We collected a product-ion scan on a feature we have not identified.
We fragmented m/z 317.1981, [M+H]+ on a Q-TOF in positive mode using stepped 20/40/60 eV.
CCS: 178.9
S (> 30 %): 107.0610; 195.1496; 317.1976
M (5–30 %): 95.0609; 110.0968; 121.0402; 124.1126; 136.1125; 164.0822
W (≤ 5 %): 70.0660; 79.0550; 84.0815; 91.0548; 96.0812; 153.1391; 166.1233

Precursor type [M+H]+; M(neutral) = 317.1981 - 1.0073 = 316.1908 Da.
Candidates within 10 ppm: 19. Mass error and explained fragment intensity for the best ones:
C17H24N4O2 +2.8 ppm, 100%
C12H25ClN8 +5.5 ppm, 99%
C10H21FN10O +7.7 ppm, 100%
Peak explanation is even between C17H24N4O2 and C10H21FN10O. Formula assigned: C17H24N4O2 (+2.8 ppm, RDBE 8).
Which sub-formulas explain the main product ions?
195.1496 C11H19N2O+, loss of C6H6N2O
164.0822 C8H10N3O+, loss of C9H15NO
136.1125 C9H14N+, loss of C8H11N3O2
124.1126 C8H14N+, loss of C9H11N3O2
121.0402 C6H5N2O+, loss of C11H20N2O
107.0610 C6H7N2+, loss of C11H18N2O2
95.0609 C5H7N2+, loss of C12H18N2O2
Our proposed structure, CC(=O)N1CCCC1C1CCCN1CC(=O)Nc1cccnc1, matches the formula C17H24N4O2.
Stereochemistry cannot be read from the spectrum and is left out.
